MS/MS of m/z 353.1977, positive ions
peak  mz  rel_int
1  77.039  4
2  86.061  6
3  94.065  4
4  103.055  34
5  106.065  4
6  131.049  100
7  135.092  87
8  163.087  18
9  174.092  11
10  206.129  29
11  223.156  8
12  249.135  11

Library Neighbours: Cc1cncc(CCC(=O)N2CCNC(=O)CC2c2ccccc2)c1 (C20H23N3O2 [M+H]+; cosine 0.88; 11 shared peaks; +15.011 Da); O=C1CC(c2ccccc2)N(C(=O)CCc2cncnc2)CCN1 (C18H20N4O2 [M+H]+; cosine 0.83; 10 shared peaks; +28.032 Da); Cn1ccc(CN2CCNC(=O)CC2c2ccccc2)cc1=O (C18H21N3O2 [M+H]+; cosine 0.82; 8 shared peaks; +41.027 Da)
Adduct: [M+H]+
Neutral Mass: 352.1899
Formula: C20H24N4O2
Rdbe: 11
Groups: amide, lactam, benzene ring, pyrazole
Smiles: O=C1CC(c2ccccc2)N(C(=O)C2CCc3cnn(C)c3C2)CCN1
Instrument: Bruker timsTOF Pro 2
Collision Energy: 40 eV
Ccs: 185.1
